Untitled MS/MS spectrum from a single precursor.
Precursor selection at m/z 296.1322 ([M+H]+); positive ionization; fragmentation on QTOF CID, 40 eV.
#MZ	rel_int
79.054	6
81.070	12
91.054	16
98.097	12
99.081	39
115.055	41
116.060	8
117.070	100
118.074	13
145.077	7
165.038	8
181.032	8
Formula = C15H21NO3S
Smiles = c1(S(=O)(=O)NC(C)C2CCCO2)ccc2c(c1)CCC2
Name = N-[1-(oxolan-2-yl)ethyl]-2,3-dihydro-1H-indene-5-sulfonamide
